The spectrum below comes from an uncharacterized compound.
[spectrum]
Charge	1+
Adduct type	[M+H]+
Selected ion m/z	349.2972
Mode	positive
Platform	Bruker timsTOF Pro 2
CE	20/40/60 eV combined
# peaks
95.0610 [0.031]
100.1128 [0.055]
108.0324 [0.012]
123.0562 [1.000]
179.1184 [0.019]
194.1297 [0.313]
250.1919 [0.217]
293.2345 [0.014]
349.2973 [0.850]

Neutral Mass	348.2889
Precursor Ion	C20H37N4O+
Fragments	250.1919 C14H24N3O+; 194.1297 C10H16N3O+; 123.0562 C6H7N2O+; 100.1128 C6H14N+; 95.0610 C5H7N2+
Formula	C20H36N4O
Rdbe	5
Groups	amide; tertiary amine; piperidine; pyrazole
Smiles	N(CC(C)(C)N1CCCC(C)C1)C(=O)c1cnn(C(C)(C)C)c1CC
